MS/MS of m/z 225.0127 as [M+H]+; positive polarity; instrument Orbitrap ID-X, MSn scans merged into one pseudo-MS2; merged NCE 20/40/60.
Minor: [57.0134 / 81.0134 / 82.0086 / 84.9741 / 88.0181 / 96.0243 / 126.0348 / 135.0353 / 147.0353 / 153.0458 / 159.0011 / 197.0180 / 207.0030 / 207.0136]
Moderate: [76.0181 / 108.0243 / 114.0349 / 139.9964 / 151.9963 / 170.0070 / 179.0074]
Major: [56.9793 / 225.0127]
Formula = C9H5FN2O2S
Smiles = O=C(O)c1csc(-c2ncccc2F)n1
